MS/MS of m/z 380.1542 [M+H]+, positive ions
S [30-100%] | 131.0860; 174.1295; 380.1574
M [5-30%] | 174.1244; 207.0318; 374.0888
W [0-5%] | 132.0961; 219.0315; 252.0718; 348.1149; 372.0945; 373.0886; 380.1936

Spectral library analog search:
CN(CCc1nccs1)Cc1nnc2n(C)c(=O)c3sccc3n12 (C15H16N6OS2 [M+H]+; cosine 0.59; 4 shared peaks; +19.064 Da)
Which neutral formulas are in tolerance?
C14H20F3N5O4 (+0.5 ppm), C20H21N5OS (+0.6 ppm), C11H25Cl2F2N7O (+0.9 ppm), C14H23ClF5N3O (+5.1 ppm), C20H26FNOS2 (+7.8 ppm); 93 CHNOPSFCl formulas within 10 ppm
What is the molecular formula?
C20H21N5OS
Write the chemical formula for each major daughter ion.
131.0860 C10H11+
What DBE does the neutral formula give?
13
Anyone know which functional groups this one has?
tertiary amine; benzene ring; thiophene; pyrimidine
Structural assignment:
CN(Cc1nnc2n(C)c(=O)c3sccc3n12)C1CCCc2ccccc21
MS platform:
Bruker timsTOF Pro 2
CE:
20 eV
CCS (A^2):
176.6
